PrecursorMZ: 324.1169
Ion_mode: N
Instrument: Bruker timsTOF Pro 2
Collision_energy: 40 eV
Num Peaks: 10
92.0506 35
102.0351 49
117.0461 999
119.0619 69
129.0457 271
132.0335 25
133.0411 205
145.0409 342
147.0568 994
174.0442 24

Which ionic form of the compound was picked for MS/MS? [M-H]-
Formula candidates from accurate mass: C15H17F2N3O3 (+1.2 ppm), C13H19F4N3S (+1.8 ppm), C11H21F5NO2P (+3.6 ppm); 47 CHNOPSFCl formulas within 10 ppm
Give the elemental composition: C15H17F2N3O3
Index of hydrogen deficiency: 8
Canonical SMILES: O=C1CN(C(=O)CN2CC(F)(F)CC2CO)c2ccccc2N1
